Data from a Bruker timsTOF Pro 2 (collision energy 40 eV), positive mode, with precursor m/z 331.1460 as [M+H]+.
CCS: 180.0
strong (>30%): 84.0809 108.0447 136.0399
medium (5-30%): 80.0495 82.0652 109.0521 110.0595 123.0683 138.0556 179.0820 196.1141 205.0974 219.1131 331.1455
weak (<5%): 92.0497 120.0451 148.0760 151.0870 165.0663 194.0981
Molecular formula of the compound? C18H19FN2O3. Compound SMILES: Cc1cc(=O)[nH]cc1C(=O)N1CCC(Oc2ccccc2F)CC1.
